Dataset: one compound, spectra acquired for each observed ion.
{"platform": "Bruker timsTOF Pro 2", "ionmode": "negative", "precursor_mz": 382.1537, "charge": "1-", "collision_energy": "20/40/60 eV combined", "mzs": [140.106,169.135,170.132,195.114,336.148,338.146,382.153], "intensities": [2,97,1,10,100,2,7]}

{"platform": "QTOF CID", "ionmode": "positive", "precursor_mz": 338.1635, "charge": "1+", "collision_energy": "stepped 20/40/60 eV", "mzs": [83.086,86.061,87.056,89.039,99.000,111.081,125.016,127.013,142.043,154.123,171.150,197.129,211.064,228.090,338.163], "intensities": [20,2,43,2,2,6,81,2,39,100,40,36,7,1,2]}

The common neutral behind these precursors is 337.1555 from 382.1537 as [M+HCOO]-; 337.1562 from 338.1635 as [M+H]+.
Formula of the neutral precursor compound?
C17H24ClN3O2
What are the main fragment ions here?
from the [M+H]+ precursor, 171.150 C9H19N2O+, 154.123 C9H16NO+, 142.043 C7H9ClN+, 125.016 C7H6Cl+, 87.056 C3H7N2O+
Give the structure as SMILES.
O=C(CC1CCCC1)NCCNC(=O)NCc1ccccc1Cl
Identify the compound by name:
N-[2-({[(2-chlorophenyl)methyl]carbamoyl}amino)ethyl]-2-cyclopentylacetamide
